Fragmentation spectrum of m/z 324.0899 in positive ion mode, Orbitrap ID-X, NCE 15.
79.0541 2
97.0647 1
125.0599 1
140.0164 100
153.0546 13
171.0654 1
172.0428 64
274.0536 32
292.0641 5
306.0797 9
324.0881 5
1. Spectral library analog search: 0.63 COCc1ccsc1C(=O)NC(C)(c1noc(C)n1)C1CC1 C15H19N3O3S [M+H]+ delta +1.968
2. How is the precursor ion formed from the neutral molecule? [M+H]+
3. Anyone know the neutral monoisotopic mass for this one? 323.0827
4. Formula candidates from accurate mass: C15H17NO5S (-0.4 ppm), C12H15F2NO7 (+3.0 ppm), C10H12F3N5O4 (-4.7 ppm); 32 CHNOPSFCl formulas within 5 ppm
5. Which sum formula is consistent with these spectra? C15H17NO5S
6. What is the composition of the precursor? C15H18NO5S+
7. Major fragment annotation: 274.0536 C14H12NO3S+; 172.0428 C7H10NO2S+; 140.0164 C6H6NOS+
8. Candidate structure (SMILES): c1(C(=O)OC)cc(C)sc1NC(=O)C1CC=CCC1C(=O)O
